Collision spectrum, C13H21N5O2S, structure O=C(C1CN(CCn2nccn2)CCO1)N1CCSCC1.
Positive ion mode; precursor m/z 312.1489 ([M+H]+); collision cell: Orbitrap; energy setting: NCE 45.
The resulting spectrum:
Major [> 30 %]: 112.0754, 181.1081. Moderate [5–30 %]: 104.0526, 243.1160, 312.1484. Minor [≤ 5 %]: 84.0806, 130.0319, 140.0704.
